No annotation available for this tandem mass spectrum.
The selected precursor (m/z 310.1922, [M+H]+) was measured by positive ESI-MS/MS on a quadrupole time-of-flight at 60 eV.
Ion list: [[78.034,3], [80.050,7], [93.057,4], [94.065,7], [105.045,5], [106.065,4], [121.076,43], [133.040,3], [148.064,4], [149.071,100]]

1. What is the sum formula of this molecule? C19H23N3O
2. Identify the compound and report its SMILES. Cc1cc(C)c2c(c1)CCN(C(=O)Nc1ccc(C)nc1C)C2
